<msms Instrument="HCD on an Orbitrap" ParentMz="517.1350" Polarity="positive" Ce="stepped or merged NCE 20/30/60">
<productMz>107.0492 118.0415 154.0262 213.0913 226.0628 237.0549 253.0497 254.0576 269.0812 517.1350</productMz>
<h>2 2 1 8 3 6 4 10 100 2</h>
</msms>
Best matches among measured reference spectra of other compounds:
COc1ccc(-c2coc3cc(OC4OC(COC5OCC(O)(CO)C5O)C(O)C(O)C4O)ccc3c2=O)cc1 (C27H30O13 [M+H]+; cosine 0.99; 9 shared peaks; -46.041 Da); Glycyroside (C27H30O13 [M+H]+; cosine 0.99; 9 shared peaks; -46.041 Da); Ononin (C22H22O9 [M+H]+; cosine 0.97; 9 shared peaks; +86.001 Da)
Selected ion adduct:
[M+H]+
Provide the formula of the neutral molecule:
C25H24O12
Best-matching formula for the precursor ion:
C25H25O12+
Compound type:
Phenylpropanoids and polyketides > Isoflavonoids > Isoflavonoid O-glycosides
Which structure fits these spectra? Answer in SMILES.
C(=O)(O)CC(=O)OCC1OC(Oc2ccc3c(=O)c(-c4ccc(OC)cc4)coc3c2)C(O)C(O)C1O
What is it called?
Formononetin 7-O-glucoside-6''-O-malonate
source_family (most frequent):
Fabaceae
